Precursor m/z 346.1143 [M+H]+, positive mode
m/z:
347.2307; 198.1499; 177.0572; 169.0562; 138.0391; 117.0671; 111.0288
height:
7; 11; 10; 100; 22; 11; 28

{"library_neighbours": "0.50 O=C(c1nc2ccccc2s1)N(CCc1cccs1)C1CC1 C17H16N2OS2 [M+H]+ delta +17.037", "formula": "C15H23NO4S2", "fragments": "177.0572 C7H13O3S+, 169.0562 C8H11NOS+", "smiles": "O=S(=O)(CCC1CCOCC1)N1CCOC(c2cccs2)C1", "instrument": "Bruker timsTOF Pro 2", "collision_energy": "20/40/60 eV combined", "ccs": "262.5"}
